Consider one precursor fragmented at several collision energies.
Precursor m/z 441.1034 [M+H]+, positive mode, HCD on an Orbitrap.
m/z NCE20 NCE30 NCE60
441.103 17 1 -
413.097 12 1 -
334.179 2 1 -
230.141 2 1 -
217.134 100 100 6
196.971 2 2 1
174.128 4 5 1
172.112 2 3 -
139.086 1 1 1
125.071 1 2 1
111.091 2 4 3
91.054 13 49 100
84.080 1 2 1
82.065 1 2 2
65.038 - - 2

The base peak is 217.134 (C13H17N2O+) when the collision energy is low and 91.054 (C7H7+) when it is high.
Assigned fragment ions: 217.134 C13H17N2O+; 91.054 C7H7+. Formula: C20H21BrN6O. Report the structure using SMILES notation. O=C(NC1CCN(Cc2ccccc2)CC1)c1nnn(-c2ccc(Br)cc2)n1.
